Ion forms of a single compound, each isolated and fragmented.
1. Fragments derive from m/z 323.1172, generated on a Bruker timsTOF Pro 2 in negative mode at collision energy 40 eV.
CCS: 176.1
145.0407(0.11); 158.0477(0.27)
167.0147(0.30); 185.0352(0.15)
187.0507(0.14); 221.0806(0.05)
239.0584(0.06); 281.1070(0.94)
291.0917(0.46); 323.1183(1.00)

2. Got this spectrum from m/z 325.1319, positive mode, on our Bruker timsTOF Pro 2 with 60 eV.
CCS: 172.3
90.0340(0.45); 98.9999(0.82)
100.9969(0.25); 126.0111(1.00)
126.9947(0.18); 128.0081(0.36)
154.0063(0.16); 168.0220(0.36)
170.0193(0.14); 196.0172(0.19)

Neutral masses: 324.1245 from 323.1172 as [M-H]-; 324.1246 from 325.1319 as [M+H]+.
Top-ranked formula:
C16H21ClN2O3
Main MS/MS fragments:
from the [M-H]- precursor, 291.0917 C15H16ClN2O2-; 281.1070 C14H18ClN2O2-; 239.0584 C11H12ClN2O2-; 187.0507 C10H7N2O2-; 185.0352 C10H5N2O2-
Please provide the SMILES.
COCCN(CC1CC1)C(=O)c1cc(NC(C)=O)ccc1Cl
